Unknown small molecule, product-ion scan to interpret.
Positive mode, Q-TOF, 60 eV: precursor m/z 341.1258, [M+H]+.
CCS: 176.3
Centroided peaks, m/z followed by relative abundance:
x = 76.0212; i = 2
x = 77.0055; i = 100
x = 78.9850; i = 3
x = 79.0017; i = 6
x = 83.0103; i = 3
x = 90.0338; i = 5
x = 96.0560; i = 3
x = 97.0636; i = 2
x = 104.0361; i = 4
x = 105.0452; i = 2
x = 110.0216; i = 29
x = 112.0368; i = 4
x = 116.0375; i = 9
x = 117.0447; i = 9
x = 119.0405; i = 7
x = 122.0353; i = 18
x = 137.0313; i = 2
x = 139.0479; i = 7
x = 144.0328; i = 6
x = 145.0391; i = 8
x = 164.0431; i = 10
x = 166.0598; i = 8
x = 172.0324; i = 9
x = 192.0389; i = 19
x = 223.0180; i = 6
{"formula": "C12H19F3N4O2S", "smiles": "CC(C)(C)S(=O)CCNC(=O)Nc1cnn(CC(F)(F)F)c1", "name": "3-[2-(2-methylpropane-2-sulfinyl)ethyl]-1-[1-(2,2,2-trifluoroethyl)-1H-pyrazol-4-yl]urea"}
